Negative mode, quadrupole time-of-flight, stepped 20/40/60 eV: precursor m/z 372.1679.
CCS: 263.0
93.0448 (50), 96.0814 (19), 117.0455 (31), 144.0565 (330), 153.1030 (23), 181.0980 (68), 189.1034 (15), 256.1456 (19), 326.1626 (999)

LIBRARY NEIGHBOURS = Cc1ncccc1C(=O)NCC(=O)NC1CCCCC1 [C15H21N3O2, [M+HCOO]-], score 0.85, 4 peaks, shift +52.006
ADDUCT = [M+HCOO]-
FORMULA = C17H21N5O2
SMILES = CCC1(CC)CNC(=O)C1NC(=O)c1cnn(-c2cccnc2)c1
